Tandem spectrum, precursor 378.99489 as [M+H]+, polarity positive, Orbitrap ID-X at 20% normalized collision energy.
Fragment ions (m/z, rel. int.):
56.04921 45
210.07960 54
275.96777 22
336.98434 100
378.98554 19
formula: C12H12FIN2O3
fragments: 336.98434 C10H11FIN2O2+; 275.96777 C9H8FIN+; 210.07960 C10H11FN2O2+; 56.04921 C3H6N+
smiles: CC(=O)NCC1CN(c2ccc(I)c(F)c2)C(=O)O1
